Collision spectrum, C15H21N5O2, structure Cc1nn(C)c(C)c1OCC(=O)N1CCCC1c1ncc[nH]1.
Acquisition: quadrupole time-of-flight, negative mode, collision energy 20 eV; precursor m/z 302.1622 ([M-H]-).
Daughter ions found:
302.162 999
264.161 22
182.094 227
177.090 25
176.083 275
136.087 104
125.071 864
119.060 250
110.049 67
CCS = 172.5
